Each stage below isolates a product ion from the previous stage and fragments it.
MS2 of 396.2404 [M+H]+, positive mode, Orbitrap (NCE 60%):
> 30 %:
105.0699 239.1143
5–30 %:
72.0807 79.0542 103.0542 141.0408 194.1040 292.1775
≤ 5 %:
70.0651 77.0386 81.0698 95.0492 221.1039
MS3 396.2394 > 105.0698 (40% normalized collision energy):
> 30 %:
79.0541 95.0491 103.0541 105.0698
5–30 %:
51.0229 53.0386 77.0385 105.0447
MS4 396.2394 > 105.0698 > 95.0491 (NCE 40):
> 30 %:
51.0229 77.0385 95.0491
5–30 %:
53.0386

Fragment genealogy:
C22H30N5O2+ -(C14H21N5O2)-> C8H9+
Question: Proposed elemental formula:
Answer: C22H29N5O2
Question: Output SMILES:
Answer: O=C(c1nnc(N2CCC3(CCOC3)C2)n1CCc1ccccc1)N1CCCC1
